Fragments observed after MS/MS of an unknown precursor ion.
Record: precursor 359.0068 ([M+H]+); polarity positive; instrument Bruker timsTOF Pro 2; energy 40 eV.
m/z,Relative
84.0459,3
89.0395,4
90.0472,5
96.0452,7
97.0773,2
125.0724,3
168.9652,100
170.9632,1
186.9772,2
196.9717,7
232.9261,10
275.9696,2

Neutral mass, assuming [M+H]+: 359.0068 - 1.0073 = 357.9995 Da.
Elemental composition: C13H15BrN2O3S, +2.4 ppm, RDBE 7.
So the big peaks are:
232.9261 C7H6BrO2S+, loss of C6H10N2O
168.9652 C7H6Br+, loss of C6H10N2O3S
96.0452 C5H6NO+, loss of C8H10BrNO2S
90.0472 C7H6+, loss of C6H10BrN2O3S
89.0395 C7H5+, loss of C6H11BrN2O3S
84.0459 C4H6NO+, loss of C9H10BrNO2S
Match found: C13H15BrN2O3S / Cc1cc(CN(C)S(=O)(=O)c2cc(Br)ccc2C)on1
